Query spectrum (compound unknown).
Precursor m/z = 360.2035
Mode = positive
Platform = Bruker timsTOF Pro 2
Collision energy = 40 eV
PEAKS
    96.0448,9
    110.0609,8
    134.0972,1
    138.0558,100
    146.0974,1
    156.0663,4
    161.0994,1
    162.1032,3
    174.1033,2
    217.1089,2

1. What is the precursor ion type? [M+H]+
2. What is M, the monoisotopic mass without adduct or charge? 359.1957
3. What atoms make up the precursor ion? C18H26N5O3+
4. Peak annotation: 138.0558 C7H8NO2+, 110.0609 C6H8NO+, 96.0448 C5H6NO+
5. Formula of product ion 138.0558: C7H8NO2+
6. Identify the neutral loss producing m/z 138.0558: C11H18N4O
7. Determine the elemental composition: C18H25N5O3
8. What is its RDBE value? 9
9. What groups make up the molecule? amide, methoxy, pyrrolidine
10. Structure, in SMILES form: CCc1nc(C(=O)N2CC(c3nc(COC)n[nH]3)C(C3CC3)C2)c(C)o1
